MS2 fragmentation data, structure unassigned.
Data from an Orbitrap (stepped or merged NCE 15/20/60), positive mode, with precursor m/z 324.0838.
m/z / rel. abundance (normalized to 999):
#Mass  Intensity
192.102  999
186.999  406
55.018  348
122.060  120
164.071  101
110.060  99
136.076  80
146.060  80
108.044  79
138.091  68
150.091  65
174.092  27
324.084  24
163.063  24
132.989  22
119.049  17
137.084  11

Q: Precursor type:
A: [M+H]+
Q: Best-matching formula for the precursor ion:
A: C14H18N3O2S2+
Q: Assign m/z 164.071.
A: C9H10NO2+
Q: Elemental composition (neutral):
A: C14H17N3O2S2
Q: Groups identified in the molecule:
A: amide; thioether; benzene ring
Q: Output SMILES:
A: CCOc1ccc(NC(=O)CCSc2nnc(C)s2)cc1
